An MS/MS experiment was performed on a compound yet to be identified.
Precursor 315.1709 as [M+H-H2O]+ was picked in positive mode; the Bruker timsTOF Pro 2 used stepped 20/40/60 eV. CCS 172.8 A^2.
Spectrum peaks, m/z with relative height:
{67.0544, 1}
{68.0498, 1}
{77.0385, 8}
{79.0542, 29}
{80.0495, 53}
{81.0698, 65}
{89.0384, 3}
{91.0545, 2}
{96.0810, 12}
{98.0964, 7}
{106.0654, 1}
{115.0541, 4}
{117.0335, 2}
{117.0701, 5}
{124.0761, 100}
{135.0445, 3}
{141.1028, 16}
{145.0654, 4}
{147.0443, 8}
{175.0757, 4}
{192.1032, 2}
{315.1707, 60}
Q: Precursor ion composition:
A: C18H23N2O3+
Q: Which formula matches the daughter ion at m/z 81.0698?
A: C6H9+
Q: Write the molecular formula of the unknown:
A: C18H24N2O4
Q: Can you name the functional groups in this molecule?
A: carboxylic acid; amide; benzene ring
Q: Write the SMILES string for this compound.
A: CCC(=O)Nc1ccc(NC(=O)CC2(C(=O)O)CCCC2)cc1C
